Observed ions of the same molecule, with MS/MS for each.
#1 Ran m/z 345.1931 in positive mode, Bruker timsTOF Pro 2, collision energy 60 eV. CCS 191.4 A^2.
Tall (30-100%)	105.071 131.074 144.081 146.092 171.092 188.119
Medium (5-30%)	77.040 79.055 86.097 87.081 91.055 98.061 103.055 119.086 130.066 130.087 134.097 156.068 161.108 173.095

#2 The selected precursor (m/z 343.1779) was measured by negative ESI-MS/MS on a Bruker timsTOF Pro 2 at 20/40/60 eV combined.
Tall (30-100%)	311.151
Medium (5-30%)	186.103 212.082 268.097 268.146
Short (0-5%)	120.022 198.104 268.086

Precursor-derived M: 344.1858 from 345.1931 as [M+H]+; 344.1852 from 343.1779 as [M-H]-.
{"formula": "C18H24N4O3", "fragments": "from the [M-H]- precursor, 311.151 C17H19N4O2-, 268.146 C16H18N3O-, 212.082 C12H10N3O-, 186.103 C11H12N3-", "smiles": "C(NC(=O)OC)(C(=O)Nc1cc(-c2cc(C)cc(C)c2)n[nH]1)C(C)C"}
